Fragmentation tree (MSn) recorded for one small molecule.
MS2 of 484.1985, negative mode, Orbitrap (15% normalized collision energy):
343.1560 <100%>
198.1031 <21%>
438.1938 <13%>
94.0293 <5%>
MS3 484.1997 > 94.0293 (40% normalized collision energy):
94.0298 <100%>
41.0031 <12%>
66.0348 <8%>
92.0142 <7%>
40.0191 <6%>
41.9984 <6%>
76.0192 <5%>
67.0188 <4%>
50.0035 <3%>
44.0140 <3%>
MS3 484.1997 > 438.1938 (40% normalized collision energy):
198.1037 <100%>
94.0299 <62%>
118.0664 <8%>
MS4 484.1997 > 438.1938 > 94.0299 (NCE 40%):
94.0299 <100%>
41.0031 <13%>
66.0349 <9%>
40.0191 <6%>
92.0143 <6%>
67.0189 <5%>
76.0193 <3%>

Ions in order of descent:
C27H26N5O4- -(C22H22N4O3)-> C5H4NO-
C27H26N5O4- -(CH2O2)-> C26H24N5O2- -(C21H20N4O)-> C5H4NO-
- Ion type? [M+HCOO]-
- What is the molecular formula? C26H25N5O2
- Structure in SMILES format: O=c1ccccn1CC(NC(=O)Nc1cc(C2CC2)nn1-c1ccccc1)c1ccccc1
